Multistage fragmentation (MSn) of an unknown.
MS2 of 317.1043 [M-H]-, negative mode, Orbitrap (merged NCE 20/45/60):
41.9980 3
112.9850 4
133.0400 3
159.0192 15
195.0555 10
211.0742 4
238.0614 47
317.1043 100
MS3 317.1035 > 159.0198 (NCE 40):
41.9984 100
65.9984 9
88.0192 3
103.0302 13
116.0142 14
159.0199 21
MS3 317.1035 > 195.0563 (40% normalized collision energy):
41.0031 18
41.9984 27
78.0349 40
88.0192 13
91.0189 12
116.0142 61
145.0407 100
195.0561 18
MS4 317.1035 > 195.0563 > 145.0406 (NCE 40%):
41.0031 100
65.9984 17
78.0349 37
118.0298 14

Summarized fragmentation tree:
C18H13N4O2- -(C10H10N2)-> C8H3N2O2-
C18H13N4O2- -(C6H6N2O)-> C12H7N2O- -(C4H2)-> C8H5N2O-
Q: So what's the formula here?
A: C18H14N4O2
Q: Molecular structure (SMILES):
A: c1cc(C(=O)Nc2ccccc2NC(=O)c2ccncc2)ccn1
